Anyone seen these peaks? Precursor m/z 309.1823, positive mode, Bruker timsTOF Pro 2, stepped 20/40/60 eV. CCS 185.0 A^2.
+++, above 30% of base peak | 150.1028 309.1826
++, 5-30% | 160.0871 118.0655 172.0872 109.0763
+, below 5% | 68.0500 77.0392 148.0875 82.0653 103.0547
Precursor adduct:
[M+NH4]+
Exact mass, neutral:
291.1471
Which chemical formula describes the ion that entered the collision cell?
C16H25N2O4+
Assigned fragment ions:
172.0872 C12H12O+; 160.0871 C11H12O+; 150.1028 C10H14O+; 77.0392 C6H5+; 68.0500 C4H6N+
The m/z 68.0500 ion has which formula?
C4H6N+
Interpret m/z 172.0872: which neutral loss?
C4H13N2O3
Do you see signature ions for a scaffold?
77.0392 = phenyl
What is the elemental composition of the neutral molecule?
C16H21NO4
DBE:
7
What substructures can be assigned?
lactone, amide, benzene ring
What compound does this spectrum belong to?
2-[(4,4-dimethyl-2-oxo-3,4-dihydro-2H-1-benzopyran-6-yl)oxy]-N-(propan-2-yl)acetamide
Can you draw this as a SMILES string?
CC(C)NC(=O)COc1ccc2c(c1)C(C)(C)CC(=O)O2
